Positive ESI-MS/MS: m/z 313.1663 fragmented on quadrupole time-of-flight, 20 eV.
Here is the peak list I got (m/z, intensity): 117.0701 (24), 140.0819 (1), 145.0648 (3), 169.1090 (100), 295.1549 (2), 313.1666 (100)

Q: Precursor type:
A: [M+H]+
Q: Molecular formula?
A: C17H20N4O2
Q: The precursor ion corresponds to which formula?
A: C17H21N4O2+
Q: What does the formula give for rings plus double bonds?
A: 10
Q: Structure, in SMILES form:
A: N1(C(=O)C2Cc3ccccc3C2)CCCC(c2nc(=O)[nH][nH]2)C1
